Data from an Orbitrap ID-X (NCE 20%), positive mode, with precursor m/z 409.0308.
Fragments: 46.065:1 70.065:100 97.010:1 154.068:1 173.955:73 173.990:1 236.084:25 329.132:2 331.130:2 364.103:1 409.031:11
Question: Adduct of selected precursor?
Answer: [M+H]+
Question: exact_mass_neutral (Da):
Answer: 408.0240
Question: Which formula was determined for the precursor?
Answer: C18H19BrClN2O2+
Question: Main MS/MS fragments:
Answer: 236.084 C13H15ClNO+; 173.955 C5H5BrNO+; 70.065 C4H8N+
Question: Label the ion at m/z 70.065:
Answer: C4H8N+
Question: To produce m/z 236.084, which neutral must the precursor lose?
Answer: C5H4BrNO
Question: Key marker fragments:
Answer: 70.065 = pyrrolinium (proline/pyrrolidine immonium)
Question: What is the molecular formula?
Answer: C18H18BrClN2O2
Question: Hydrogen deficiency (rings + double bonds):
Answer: 10
Question: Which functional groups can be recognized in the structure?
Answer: amide, benzene ring, pyridine, pyrrolidine, aryl chloride, aryl bromide
Question: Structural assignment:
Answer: O=C(CCc1cccc(Cl)c1)N1CCC(Oc2ccncc2Br)C1
